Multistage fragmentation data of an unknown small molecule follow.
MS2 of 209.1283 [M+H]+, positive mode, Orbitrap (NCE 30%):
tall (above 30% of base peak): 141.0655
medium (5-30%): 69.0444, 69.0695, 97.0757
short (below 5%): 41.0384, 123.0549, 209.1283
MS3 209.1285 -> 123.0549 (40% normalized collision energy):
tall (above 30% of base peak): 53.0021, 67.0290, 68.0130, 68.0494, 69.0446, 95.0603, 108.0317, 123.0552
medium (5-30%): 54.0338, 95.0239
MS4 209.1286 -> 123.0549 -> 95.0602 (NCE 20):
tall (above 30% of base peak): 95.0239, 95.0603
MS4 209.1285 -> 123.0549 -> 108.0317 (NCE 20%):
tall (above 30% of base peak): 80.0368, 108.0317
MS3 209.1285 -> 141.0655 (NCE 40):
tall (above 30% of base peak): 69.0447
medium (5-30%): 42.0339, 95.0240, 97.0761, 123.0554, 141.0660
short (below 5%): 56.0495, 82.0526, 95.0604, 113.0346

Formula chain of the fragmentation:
C11H17N2O2+ -(C5H10O)-> C6H7N2O+ -(CO)-> C5H7N2+
C11H17N2O2+ -(C5H10O)-> C6H7N2O+ -(CH3)-> C5H4N2O+
C11H17N2O2+ -(C5H8)-> C6H9N2O2+
Formula	C11H16N2O2
Smiles	CCc1c(C(=O)O)cnn1C1CCCC1
Name	1-cyclopentyl-5-ethyl-1H-pyrazole-4-carboxylic acid
